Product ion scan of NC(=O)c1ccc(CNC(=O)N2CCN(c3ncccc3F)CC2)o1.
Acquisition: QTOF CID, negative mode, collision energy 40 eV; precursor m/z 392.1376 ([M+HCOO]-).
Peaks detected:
180.0942 / 100% "C9H11FN3-", 160.0878 / 54% "C9H10N3-", 111.0356 / 25% "C5H4FN2-", 165.0296 / 11% "C7H5N2O3-", 93.0456 / 11% "C5H5N2-", 117.0446 / 5% "C7H5N2-", 111.0395 / 3%, 118.0405 / 2%
CCS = 193.0
